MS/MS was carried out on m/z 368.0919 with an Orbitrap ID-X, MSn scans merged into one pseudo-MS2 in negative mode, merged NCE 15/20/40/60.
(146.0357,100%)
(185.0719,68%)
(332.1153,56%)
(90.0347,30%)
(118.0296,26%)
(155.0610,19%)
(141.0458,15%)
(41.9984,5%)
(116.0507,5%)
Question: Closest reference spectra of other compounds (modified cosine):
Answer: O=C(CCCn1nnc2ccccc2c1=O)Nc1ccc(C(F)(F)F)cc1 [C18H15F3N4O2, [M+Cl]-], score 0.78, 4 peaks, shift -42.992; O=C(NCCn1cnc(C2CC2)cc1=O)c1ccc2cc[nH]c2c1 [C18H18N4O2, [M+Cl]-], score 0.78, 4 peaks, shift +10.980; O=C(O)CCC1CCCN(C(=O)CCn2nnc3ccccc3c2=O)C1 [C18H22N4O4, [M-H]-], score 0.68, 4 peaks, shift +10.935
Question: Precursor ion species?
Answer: [M+Cl]-
Question: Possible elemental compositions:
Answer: C18H15N5O2 (-0.2 ppm), C11H20F4N3O2P (-1.3 ppm), C13H18F3N5S (-3.0 ppm), C11H21F2NO8 (-3.1 ppm), C13H15F4N5O (+3.7 ppm); 28 CHNOPSFCl formulas within 5 ppm
Question: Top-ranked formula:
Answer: C18H15N5O2
Question: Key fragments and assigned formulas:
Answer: 332.1153 C18H14N5O2-; 185.0719 C11H9N2O-; 155.0610 C10H7N2-; 146.0357 C7H4N3O-; 141.0458 C9H5N2-; 116.0507 C8H6N-; 41.9984 CNO-
Question: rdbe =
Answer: 14
Question: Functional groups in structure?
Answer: amide; benzene ring; indole
Question: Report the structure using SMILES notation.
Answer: O=C(NCCn1nnc2ccccc2c1=O)c1c[nH]c2ccccc12
